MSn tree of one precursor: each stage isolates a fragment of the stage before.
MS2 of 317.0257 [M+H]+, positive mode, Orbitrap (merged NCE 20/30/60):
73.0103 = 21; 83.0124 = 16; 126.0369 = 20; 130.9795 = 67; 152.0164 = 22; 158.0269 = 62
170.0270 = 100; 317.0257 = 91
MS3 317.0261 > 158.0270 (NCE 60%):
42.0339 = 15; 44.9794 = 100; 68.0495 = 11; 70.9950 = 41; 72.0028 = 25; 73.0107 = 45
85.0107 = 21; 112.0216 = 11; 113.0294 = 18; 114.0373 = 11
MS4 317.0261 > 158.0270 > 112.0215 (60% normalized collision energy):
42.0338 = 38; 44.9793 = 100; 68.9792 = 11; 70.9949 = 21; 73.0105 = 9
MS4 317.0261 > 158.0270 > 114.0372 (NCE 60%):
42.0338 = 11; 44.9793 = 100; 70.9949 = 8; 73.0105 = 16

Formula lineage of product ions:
C11H13N2O5S2+ -(C5H5NO3S)-> C6H8NO2S+ -(CH2O2)-> C5H6NS+
C11H13N2O5S2+ -(C5H5NO3S)-> C6H8NO2S+ -(CO2)-> C5H8NS+
Question: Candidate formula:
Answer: C11H12N2O5S2
Question: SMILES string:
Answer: C(=O)(O)c1sc(CCNS(=O)(=O)c2ccoc2)nc1C
